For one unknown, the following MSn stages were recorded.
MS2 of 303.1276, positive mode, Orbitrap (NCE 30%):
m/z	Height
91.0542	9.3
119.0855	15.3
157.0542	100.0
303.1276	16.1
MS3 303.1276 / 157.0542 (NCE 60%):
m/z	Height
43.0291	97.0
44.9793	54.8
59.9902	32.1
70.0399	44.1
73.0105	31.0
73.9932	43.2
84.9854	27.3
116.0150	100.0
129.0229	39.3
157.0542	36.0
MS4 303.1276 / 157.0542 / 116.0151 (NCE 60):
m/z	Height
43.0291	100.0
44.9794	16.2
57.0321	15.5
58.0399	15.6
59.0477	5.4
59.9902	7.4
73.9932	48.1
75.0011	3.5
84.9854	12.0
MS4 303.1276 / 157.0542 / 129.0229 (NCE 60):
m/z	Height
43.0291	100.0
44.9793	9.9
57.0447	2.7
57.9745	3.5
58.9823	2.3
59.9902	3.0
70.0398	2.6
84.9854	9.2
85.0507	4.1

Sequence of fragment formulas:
C15H19N4OS+, minus C10H10O gives C5H9N4S+, minus C3H5 gives C2H4N4S+
C15H19N4OS+, minus C10H10O gives C5H9N4S+, minus C2H4 gives C3H5N4S+
Adduct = [M+H]+
Formula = C15H18N4OS
Smiles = CCC(C(=O)Nc1nnc2n1CCCS2)c1ccccc1
Name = 2-phenyl-N-{5H,6H,7H-[1,2,4]triazolo[3,4-b][1,3]thiazin-3-yl}butanamide
